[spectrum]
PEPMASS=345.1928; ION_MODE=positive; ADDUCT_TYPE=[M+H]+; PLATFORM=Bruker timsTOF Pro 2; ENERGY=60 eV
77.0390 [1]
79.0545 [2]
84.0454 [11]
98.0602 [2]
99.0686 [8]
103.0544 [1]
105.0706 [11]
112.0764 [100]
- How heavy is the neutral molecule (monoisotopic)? 344.1848
- Which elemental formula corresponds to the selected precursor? C18H25N4O3+
- Can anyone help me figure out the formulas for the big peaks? 112.0764 C6H10NO+; 105.0706 C8H9+; 84.0454 C4H6NO+
- m/z 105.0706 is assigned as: C8H9+
- What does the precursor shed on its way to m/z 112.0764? C12H15N3O2
- What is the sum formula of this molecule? C18H24N4O3
- RDBE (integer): 9
- What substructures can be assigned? amide, tertiary amine, benzene ring, morpholine
- Substance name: 2-[(2R,3S)-2-methyl-3-(3-methyl-1,2,4-oxadiazol-5-yl)morpholin-4-yl]-N-[(3-methylphenyl)methyl]acetamide
- Structural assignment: Cc1cccc(CNC(=O)CN2CCOC(C)C2c2nc(C)no2)c1
